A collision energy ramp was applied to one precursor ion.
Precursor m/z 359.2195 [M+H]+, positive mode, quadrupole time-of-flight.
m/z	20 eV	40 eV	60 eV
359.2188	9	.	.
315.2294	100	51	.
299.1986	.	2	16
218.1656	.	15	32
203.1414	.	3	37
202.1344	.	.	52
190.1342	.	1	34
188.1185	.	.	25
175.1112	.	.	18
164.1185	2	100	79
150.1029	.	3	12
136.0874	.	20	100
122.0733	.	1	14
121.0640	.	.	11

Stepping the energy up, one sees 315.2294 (C17H27N6+) lose its lead to 136.0874 (C7H10N3+).
Question: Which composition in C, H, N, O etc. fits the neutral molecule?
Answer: C18H26N6O2
Question: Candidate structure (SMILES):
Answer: c1(C(=O)O)nc(N2CCCC(c3nncn3CC)C2)cc(C(C)(C)C)n1
